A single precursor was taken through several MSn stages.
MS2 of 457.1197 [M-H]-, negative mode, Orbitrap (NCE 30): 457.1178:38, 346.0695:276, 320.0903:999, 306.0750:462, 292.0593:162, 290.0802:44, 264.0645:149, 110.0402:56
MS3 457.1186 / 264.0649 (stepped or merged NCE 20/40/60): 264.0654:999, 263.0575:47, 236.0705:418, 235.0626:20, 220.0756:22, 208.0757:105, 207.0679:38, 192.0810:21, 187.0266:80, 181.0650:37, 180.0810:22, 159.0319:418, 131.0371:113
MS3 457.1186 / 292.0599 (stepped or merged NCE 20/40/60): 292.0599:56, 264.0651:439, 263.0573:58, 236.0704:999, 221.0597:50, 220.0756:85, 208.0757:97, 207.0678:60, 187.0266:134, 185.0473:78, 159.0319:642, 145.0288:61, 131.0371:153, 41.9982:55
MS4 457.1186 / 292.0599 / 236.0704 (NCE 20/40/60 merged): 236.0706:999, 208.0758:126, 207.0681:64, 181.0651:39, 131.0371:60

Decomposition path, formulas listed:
C26H18FN2O5-, minus C10H8FNO2 gives C16H10NO3-
C26H18FN2O5-, minus C9H8FNO gives C17H10NO4-, minus C2O2 gives C15H10NO2-
Proposed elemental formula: C26H19FN2O5
Report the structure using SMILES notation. O=C(Cn1cc(C(=O)c2ccccc2)c(=O)c2cc3c(cc21)OCCO3)Nc1ccc(F)cc1
